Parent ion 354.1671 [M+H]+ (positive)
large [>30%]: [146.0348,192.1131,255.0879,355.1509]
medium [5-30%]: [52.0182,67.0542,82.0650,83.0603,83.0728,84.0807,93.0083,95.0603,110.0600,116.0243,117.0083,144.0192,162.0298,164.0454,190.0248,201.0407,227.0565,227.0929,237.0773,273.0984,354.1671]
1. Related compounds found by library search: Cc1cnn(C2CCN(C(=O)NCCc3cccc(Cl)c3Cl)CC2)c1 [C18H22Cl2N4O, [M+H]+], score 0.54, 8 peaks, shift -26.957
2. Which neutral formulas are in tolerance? C17H19N7O2 (-0.6 ppm), C14H23ClF3N5 (+1.2 ppm), C12H22F3N7S (-3.2 ppm); 25 CHNOPSFCl formulas within 5 ppm
3. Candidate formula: C17H19N7O2
4. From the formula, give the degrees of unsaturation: 12
5. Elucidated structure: Cc1cnn(C2CCCN(C(=O)c3ccnc4c(C(N)=O)cnn34)C2)c1
6. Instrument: Orbitrap ID-X, MSn scans merged into one pseudo-MS2
7. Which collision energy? stepped or merged NCE 20/40/45/60
